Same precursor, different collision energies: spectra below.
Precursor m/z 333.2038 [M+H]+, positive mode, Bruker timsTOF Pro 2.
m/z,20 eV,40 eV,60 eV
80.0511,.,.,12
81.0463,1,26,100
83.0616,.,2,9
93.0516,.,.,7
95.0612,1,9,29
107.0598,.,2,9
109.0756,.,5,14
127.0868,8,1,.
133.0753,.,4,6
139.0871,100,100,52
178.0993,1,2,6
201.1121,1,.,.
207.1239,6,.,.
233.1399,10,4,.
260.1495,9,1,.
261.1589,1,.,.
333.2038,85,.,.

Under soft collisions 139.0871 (C7H11N2O+) leads; under hard collisions 81.0463 (C4H5N2+) leads.
Question: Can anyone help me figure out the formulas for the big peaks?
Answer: 233.1399 C12H17N4O+, 139.0871 C7H11N2O+, 109.0756 C6H9N2+, 95.0612 C5H7N2+, 81.0463 C4H5N2+
Question: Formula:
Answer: C16H24N6O2
Question: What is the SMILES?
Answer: COCCn1cc(CNC2CC(=O)N(C)C2c2ccnn2C)cn1
